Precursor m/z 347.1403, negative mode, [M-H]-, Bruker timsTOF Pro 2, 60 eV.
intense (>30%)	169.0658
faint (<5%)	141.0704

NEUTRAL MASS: 348.1474
FORMULA: C21H20N2O3
FRAGMENTS: 169.0658 C12H9O-
RDBE: 13
SMILES: COc1ccc2cc(C(C)C(=O)Nc3ccc(C(N)=O)cc3)ccc2c1
NAME: 4-[2-(6-methoxynaphthalen-2-yl)propanamido]benzamide
